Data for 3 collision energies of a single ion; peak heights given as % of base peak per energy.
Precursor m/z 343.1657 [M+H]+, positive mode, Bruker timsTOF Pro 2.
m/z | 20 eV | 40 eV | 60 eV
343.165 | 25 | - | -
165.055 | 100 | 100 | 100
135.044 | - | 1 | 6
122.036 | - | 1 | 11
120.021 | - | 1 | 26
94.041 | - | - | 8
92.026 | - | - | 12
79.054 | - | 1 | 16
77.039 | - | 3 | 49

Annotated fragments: 165.055 C9H9O3+, 122.036 C7H6O2+, 120.021 C7H4O2+, 92.026 C6H4O+, 79.054 C6H7+, 77.039 C6H5+
Write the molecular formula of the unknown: C19H22N2O4
Output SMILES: COc1cc(CNC2CCCOC2c2ccncc2)cc2c1OCO2
